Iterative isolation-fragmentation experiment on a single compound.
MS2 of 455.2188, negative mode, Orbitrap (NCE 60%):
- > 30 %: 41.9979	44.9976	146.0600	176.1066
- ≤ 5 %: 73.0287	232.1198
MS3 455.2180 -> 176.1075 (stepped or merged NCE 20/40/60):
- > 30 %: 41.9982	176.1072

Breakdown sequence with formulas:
C25H31N2O6- -(C14H17NO5)-> C11H14NO-
State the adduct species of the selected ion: [M+HCOO]-
What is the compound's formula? C24H30N2O4
Candidate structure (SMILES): COC(=O)CCNC(=O)C(Cc1ccccc1)NC(=O)c1ccc(C(C)(C)C)cc1
